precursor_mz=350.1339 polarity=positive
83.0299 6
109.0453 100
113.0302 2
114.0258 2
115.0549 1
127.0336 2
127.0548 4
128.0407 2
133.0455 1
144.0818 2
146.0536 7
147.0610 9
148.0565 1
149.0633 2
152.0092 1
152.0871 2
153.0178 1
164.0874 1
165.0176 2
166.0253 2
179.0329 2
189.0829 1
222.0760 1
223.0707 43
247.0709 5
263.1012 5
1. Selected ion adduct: [M+H]+
2. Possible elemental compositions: C15H14F3N7 (+1.0 ppm), C17H20FN3O2S (+1.7 ppm), C10H25Cl2N5O4 (-5.0 ppm), C19H18F3NO2 (-6.7 ppm), C10H21F2N3O8 (-8.7 ppm); 78 CHNOPSFCl formulas within 10 ppm
3. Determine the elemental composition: C17H20FN3O2S
4. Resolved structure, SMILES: c1(Cc2sc(NC(=O)C(C)(C)NC(C)=O)nc2C)ccccc1F
5. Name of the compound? 2-acetamido-N-{5-[(2-fluorophenyl)methyl]-4-methyl-1,3-thiazol-2-yl}-2-methylpropanamide
6. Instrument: Bruker timsTOF Pro 2
7. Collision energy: 60 eV
8. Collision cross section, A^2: 183.4
